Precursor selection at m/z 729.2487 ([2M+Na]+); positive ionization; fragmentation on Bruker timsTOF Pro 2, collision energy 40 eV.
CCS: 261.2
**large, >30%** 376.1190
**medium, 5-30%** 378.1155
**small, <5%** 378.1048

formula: C20H20ClN3O
precursor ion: C40H40Cl2N6NaO2+
fragments: 376.1190 C20H20ClN3NaO+
rdbe: 12
